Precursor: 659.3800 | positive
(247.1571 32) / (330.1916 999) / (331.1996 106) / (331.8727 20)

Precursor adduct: [2M+H]+. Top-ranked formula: C17H23N5O2. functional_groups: amide, tertiary amine, piperazine, imidazole. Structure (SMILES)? Cc1cc(CN2CCN(C(=O)C3CCCc4nccn43)CC2)no1. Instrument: Bruker timsTOF Pro 2. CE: 20 eV. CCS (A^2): 278.5.
